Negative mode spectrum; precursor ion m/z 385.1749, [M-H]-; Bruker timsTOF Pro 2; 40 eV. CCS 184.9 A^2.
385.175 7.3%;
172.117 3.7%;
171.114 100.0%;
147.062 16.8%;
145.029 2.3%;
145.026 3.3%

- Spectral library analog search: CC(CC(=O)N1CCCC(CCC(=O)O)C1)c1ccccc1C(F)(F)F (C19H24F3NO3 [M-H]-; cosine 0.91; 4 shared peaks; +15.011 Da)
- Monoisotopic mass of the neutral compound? 386.1817
- Formula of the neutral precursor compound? C19H25F3N2O3
- Product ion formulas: 171.114 C8H15N2O2-, 147.062 C10H8F-, 145.026 C7H4F3-
- IHD? 7
- Present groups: carboxylic acid, amide, tertiary amine, benzene ring, piperidine, trifluoromethyl
- Putative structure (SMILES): CC(CC(=O)N1CCC(N(C)CC(=O)O)CC1)c1ccccc1C(F)(F)F
